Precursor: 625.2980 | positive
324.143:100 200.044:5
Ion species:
[2M+Na]+
Best-fit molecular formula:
C15H19N5O2
Peak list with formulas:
324.143 C15H19N5NaO2+
Canonical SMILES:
CN(C(=O)c1ccnc2c1ncn2C)C1CCCCNC1=O
Which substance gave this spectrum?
N,3-dimethyl-N-(2-oxoazepan-3-yl)-3H-imidazo[4,5-b]pyridine-7-carboxamide
MS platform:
Bruker timsTOF Pro 2
Which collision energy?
60 eV
CCS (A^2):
241.6
